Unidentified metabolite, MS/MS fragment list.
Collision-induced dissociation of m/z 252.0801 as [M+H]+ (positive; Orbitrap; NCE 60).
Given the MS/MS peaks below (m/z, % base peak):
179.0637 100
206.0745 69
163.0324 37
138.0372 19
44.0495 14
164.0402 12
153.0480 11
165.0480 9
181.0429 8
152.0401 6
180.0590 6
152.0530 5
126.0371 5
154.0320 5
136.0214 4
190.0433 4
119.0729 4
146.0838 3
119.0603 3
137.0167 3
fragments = 206.0745 C10H12N3S+; 165.0480 C8H9N2S+; 164.0402 C8H8N2S+; 163.0324 C8H7N2S+; 44.0495 C2H6N+
formula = C11H13N3O2S
smiles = Cc1sc2ncnc(NC(C)C(=O)O)c2c1C
